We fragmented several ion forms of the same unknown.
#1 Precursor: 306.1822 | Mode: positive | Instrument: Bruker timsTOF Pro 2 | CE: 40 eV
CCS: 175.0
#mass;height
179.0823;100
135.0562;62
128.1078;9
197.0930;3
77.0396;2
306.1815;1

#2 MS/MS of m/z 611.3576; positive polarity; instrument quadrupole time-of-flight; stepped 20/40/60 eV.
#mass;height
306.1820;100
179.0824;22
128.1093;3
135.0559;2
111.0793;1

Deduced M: 305.1749 from 306.1822 as [M+H]+, 305.1752 from 611.3576 as [2M+H]+.
{"formula": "C16H23N3O3", "fragments": "from the [M+H]+ precursor, 179.0823 C9H11N2O2+, 135.0562 C7H7N2O+, 128.1078 C7H14NO+", "smiles": "CC1Cc2c(C(=O)N3CC4(CCCCO4)C3)n[nH]c2C(C)O1"}
